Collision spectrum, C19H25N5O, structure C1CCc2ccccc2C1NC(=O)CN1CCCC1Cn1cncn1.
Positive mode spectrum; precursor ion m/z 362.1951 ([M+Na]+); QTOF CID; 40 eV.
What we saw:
strong, >30%: m/z 138.093 [C8H12NO+], 169.134 [C9H17N2O+]
medium, 5-30%: m/z 110.094 [C5H13NNa+], 120.081 [C8H10N+], 126.091 [C7H12NO+], 138.089 [C6H13NNaO+], 168.149, 168.151
weak, <5%: m/z 81.015, 83.059 [C2H8N2Na+], 152.116, 179.120 [C10H15N2O+]
CCS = 261.9
